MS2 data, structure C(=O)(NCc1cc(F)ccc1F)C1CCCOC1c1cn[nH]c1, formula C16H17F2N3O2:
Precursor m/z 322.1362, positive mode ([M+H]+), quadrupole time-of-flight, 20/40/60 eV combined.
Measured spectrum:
High (>30%): m/z 322.137 [C16H18F2N3O2+]; 153.103; 127.036 [C7H5F2+]
Mid (5-30%): m/z 179.082 [C9H11N2O2+]; 135.092 [C8H11N2+]; 107.061 [C6H7N2+]; 101.020; 81.045 [C4H5N2+]; 80.049 [C5H6N+]
Low (<5%): m/z 304.126 [C16H16F2N3O+]; 222.084; 151.087; 133.077 [C8H9N2+]; 119.061; 108.081; 107.030 [C7H4F+]; 95.061 [C5H7N2+]; 93.058 [C6H7N+]; 85.065 [C5H9O+]
